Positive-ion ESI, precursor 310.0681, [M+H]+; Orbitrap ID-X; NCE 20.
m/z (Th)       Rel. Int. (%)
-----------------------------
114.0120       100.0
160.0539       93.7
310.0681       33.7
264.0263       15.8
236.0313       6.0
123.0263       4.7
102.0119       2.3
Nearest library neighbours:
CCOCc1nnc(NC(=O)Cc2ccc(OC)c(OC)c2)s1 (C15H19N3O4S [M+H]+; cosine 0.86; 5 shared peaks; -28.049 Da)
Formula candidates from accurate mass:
C13H15N3O2S2 (+0.8 ppm), C10H19ClF3NS2 (+2.8 ppm), C13H10ClF2N5 (+5.0 ppm); 36 CHNOPSFCl formulas within 5 ppm
Anyone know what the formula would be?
C13H15N3O2S2
Precursor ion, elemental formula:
C13H16N3O2S2+
Count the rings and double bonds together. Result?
8
So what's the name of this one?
N-[5-(ethoxymethyl)-1,3,4-thiadiazol-2-yl]-2-(phenylthio)acetamide
Structure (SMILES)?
CCOCc1nnc(NC(=O)CSc2ccccc2)s1
